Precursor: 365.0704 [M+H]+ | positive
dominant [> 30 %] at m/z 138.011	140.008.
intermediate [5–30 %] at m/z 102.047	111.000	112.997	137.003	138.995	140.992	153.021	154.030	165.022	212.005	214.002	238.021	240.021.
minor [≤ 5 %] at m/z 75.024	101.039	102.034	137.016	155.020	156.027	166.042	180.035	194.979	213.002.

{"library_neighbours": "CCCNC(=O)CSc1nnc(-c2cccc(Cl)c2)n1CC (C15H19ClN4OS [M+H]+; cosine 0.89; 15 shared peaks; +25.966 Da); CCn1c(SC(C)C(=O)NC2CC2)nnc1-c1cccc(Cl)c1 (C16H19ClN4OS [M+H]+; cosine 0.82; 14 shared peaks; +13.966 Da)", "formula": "C13H13ClN8OS", "fragments": "238.021 C10H9ClN3S+, 212.005 C8H7ClN3S+, 111.000 C6H4Cl+, 75.024 C6H3+", "smiles": "C(Sc1nnc(-c2cccc(Cl)c2)n1CC)C(=O)Nc1nnn[nH]1", "instrument": "Bruker timsTOF Pro 2", "collision_energy": "60 eV", "ccs": "186.8"}
